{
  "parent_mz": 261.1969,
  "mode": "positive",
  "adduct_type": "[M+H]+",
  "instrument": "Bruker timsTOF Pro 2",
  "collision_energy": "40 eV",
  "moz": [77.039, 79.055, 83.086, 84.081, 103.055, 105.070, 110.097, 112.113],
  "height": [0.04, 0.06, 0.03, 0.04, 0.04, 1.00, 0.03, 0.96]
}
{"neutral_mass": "260.1889", "fragments": "112.113 C7H14N+, 105.070 C8H9+, 79.055 C6H7+", "diagnostic_ions": "84.081 = tetrahydropyridinium (piperidine type), 77.039 = phenyl", "formula": "C16H24N2O", "groups": "amide; secondary amine; benzene ring; piperidine", "smiles": "Cc1ccc(CC(=O)NCC2(C)CCNCC2)cc1", "name": "2-(4-methylphenyl)-N-[(4-methylpiperidin-4-yl)methyl]acetamide"}
